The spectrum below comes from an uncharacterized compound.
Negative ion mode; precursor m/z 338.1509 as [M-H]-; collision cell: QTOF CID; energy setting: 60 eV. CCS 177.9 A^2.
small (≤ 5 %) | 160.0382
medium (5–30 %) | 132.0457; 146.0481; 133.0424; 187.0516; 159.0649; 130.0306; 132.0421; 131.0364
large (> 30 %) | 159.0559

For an [M-H]- ion, the uncharged species has mass 338.1509 + 1.0073 = 339.1582 Da.
Exam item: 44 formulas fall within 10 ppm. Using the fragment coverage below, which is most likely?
C19H21N3O3 -0.3 ppm, 98%
C13H22N7O2P +2.7 ppm, 97%
C16H22FN3O4 -3.7 ppm, 100%
C12H18FN9O2 +4.2 ppm, 97%
C15H17N9O +7.6 ppm, 90%
Coverage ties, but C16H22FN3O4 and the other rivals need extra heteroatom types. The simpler C19H21N3O3 is right (-0.3 ppm; RDBE 11).
Fragment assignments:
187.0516 C10H7N2O2-, loss of C9H13NO
159.0559 C9H7N2O-, loss of C10H13NO2
146.0481 C8H6N2O-, loss of C11H14NO2
133.0424 C7H5N2O-, loss of C12H15NO2
132.0457 C8H6NO-, loss of C11H14N2O2
Here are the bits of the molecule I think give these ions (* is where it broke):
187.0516 *C(=O)Cn1c(C)cc(C)c(C#N)c1=O
159.0559 *Cn1c(C)cc(C)c(C#N)c1=O
146.0481 *n1c(C)cc(C)c(C#N)c1=O
132.0457 *CC(=O)Nc1ccccc1*
Identified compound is 2-(3-cyano-4,6-dimethyl-2-oxo-1,2-dihydropyridin-1-yl)-N-(2-propoxyphenyl)acetamide; C19H21N3O3; CCCOc1ccccc1NC(=O)Cn1c(C)cc(C)c(C#N)c1=O
